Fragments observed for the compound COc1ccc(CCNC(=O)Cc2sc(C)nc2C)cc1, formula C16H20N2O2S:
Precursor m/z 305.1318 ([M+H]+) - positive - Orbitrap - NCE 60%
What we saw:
30-100%: 154.0321 [C7H8NOS+]	135.0805 [C9H11O+]	127.0450 [C6H9NS+]	126.0372 [C6H8NS+]	120.0570 [C8H8O+]	105.0699 [C8H9+] | 5-30%: 109.0522	85.0106
